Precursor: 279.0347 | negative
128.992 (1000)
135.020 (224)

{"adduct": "[M-H]-", "neutral_mass": "280.0415", "candidate_formulas": "C13H10ClFN2O2 (+1.8 ppm), C10H11ClF2N2O3 (-2.3 ppm), C10H14Cl2F4 (+4.0 ppm), C12H15Cl2FO2 (-4.8 ppm); 53 CHNOPSFCl formulas within 10 ppm", "formula": "C13H10ClFN2O2", "groups": "amide; methoxy; benzene ring; pyridine; aryl fluoride; aryl chloride", "smiles": "COc1ccc(NC(=O)c2cc(Cl)ccc2F)cn1", "instrument": "Bruker timsTOF Pro 2", "collision_energy": "40 eV", "ccs": "161.7"}
